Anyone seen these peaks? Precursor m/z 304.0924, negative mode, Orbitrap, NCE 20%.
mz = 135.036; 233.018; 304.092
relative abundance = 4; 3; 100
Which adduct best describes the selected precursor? [M-H]-. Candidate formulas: C15H16FN3OS (-0.4 ppm), C9H15F4N3O4 (-0.6 ppm), C8H20ClN3O7 (+2.3 ppm); 20 CHNOPSFCl formulas within 5 ppm. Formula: C15H16FN3OS. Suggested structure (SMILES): O=C(Cc1csc(Nc2ccc(F)cc2)n1)N1CCCC1.
